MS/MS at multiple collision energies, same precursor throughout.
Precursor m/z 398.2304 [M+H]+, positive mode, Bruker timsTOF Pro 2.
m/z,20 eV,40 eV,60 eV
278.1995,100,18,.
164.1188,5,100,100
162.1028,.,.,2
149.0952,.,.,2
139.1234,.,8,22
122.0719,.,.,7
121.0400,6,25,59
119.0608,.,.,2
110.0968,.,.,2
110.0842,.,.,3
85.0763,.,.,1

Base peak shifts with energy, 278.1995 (C14H24N5O+) first, then 164.1188 (C9H14N3+) at the top of the ramp.
{"fragments": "278.1995 C14H24N5O+; 164.1188 C9H14N3+; 139.1234 C8H15N2+; 121.0400 C6H5N2O+", "formula": "C20H27N7O2", "smiles": "Cc1cc(N2CCCC(N3CCN(C(=O)Nc4ccncc4)CC3)C2=O)n(C)n1", "name": "4-[1-(1,3-dimethyl-1H-pyrazol-5-yl)-2-oxopiperidin-3-yl]-N-(pyridin-4-yl)piperazine-1-carboxamide"}
